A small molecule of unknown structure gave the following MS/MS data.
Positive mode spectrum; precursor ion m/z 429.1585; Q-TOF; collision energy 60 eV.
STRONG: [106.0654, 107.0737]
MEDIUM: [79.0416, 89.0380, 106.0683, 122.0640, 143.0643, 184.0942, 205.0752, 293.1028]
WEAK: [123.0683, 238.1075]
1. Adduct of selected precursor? [M+NH4]+
2. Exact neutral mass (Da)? 411.1253
3. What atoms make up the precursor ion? C21H25N4O4S+
4. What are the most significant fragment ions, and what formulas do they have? 107.0737 C7H9N+; 106.0654 C7H8N+; 79.0416 C5H5N+
5. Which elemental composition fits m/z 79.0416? C5H5N+
6. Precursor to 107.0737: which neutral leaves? C14H16N3O4S
7. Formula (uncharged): C21H21N3O4S
8. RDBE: 13
9. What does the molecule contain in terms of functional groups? amide; aniline nitrogen; sulfonamide; benzene ring
10. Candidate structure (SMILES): Cc1cccc(NS(=O)(=O)c2cc(NC(=O)c3cc(C4CC4)on3)ccc2C)c1
